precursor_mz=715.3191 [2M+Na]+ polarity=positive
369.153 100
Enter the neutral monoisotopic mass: 346.1641
Chemical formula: C17H22N4O4
PRECURSOR_FORMULA: C34H44N8NaO8+
Which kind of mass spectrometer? Bruker timsTOF Pro 2
CE: 20/40/60 eV combined
CCS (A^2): 251.9
